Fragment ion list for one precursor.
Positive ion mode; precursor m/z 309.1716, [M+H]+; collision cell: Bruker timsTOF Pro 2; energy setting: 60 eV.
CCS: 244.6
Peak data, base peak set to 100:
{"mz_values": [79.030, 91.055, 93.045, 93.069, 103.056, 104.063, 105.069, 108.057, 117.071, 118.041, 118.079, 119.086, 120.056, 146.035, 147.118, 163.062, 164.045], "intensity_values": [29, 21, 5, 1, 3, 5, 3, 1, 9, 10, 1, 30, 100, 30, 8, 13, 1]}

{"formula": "C18H20N4O", "groups": "amide; benzene ring; imidazole; pyrimidine", "smiles": "CCc1ccc(C(C)(C)NC(=O)c2cn3cccnc3n2)cc1"}
